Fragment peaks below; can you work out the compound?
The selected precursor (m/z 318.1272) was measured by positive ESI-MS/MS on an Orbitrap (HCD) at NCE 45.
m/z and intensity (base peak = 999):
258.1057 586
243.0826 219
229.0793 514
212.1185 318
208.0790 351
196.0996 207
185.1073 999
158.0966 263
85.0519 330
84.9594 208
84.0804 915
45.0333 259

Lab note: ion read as [M+H]+, so M = 318.1272 - 1.0073 = 317.1199 Da.
Considering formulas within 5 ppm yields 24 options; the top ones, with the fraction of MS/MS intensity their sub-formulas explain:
C16H19N3O2S +0.4 ppm, 96%
C14H21FNO4P +2.2 ppm, 60%
C8H23N5O4S2 +2.5 ppm, 80%
C11H14F3N7O -4.0 ppm, 64%
The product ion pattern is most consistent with C16H19N3O2S (mass error +0.4 ppm, RDBE 9).
Annotated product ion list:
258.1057 C14H16N3S+, loss of C2H4O2
229.0793 C13H13N2S+, loss of C3H7NO2
212.1185 C13H14N3+, loss of C3H6O2S
196.0996 C13H12N2+, loss of C3H8NO2S
185.1073 C12H13N2+, loss of C4H7NO2S
45.0333 C2H5O+, loss of C14H15N3OS
Putative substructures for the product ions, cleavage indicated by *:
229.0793 *c1c2c(nn1-c1ccc(C)cc1C)CSC2
Solution: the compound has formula C16H19N3O2S and SMILES COCC(=O)Nc1c2c(nn1-c1ccc(C)cc1C)CSC2.
